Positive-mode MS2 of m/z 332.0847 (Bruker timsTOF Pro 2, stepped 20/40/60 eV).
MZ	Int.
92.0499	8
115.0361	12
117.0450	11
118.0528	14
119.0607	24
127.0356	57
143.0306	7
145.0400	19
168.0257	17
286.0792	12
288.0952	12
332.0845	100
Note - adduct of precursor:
[M+H]+
Neutral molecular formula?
C16H11F2N3O3
Canonical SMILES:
O=C(NC(C(=O)O)c1cc(F)ccc1F)c1ccc2[nH]ncc2c1
